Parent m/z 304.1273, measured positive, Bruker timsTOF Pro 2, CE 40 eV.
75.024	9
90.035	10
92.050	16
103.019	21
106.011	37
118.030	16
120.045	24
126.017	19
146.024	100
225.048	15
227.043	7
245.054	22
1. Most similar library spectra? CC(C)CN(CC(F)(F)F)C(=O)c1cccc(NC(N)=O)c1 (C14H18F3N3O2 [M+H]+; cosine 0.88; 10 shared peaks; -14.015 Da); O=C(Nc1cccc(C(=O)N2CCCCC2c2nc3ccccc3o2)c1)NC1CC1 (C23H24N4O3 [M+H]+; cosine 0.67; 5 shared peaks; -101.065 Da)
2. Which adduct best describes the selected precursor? [M+H]+
3. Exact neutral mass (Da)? 303.1195
4. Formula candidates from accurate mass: C15H20ClF2NO (-0.4 ppm), C13H16F3N3O2 (+1.9 ppm), C18H19ClFN (+3.4 ppm), C8H17ClF3N7 (+4.7 ppm), C10H20F3N3O2S (-9.3 ppm); 33 CHNOPSFCl formulas within 10 ppm
5. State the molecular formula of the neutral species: C13H16F3N3O2
6. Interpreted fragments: 245.054 C10H8F3N2O2+; 227.043 C10H6F3N2O+; 225.048 C10H7F2N2O2+; 146.024 C8H4NO2+; 126.017 C3H3F3NO+; 106.011 C3H2F2NO+
7. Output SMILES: CCCN(CC(F)(F)F)C(=O)c1cccc(NC(N)=O)c1
